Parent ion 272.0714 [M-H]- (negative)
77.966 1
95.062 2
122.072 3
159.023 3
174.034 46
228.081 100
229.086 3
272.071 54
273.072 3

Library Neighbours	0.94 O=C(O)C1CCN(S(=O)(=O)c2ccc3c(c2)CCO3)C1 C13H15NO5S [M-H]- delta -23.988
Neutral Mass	273.0783
Formula	C10H15N3O4S
Smiles	O=C(O)C1CCN(S(=O)(=O)c2cn(C)c(C)n2)C1
Instrument	Bruker timsTOF Pro 2
Collision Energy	20/40/60 eV combined
Ccs	164.4
